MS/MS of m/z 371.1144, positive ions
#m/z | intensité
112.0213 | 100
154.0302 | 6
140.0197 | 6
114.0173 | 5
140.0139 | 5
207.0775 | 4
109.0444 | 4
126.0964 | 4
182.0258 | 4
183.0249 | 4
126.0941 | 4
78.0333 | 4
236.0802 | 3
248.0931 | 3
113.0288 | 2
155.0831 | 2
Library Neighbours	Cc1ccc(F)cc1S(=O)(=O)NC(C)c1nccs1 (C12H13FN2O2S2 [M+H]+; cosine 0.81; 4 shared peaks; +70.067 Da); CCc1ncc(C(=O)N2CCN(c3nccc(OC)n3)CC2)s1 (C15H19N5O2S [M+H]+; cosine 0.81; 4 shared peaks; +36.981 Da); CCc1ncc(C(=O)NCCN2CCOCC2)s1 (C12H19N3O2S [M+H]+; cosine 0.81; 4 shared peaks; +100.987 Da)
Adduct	[M+Na]+
Candidate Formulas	C16H20N4O3S (-1.2 ppm), C11H23F3N4OS2 (-3.9 ppm), C8H19ClF2N8O3 (+4.3 ppm); 91 CHNOPSFCl formulas within 10 ppm
Formula	C16H20N4O3S
Smiles	CCc1nc(C2CCCN2C(=O)c2ccc(CNC(C)=O)s2)no1
Name	N-({5-[2-(5-ethyl-1,2,4-oxadiazol-3-yl)pyrrolidine-1-carbonyl]thiophen-2-yl}methyl)acetamide
Instrument	Bruker timsTOF Pro 2
Collision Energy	60 eV
Ccs	187.4
